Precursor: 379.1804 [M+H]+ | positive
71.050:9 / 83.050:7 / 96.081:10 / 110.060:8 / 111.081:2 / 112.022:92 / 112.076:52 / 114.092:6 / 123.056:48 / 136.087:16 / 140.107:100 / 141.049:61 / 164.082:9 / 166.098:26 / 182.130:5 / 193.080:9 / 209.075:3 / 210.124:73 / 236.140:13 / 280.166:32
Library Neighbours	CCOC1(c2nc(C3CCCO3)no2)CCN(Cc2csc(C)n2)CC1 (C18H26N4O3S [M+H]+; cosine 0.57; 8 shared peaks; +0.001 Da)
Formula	C18H26N4O3S
Fragments	210.124 C10H16N3O2+; 141.049 C6H9N2S+; 140.107 C8H14NO+; 123.056 C6H7N2O+; 112.022 C5H6NS+
Groups	tertiary amine, piperidine, thiazole
Smiles	CCOC1(c2nc(C3CCCO3)no2)CCN(Cc2nc(C)cs2)CC1
Instrument	Bruker timsTOF Pro 2
Collision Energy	40 eV
Ccs	196.9
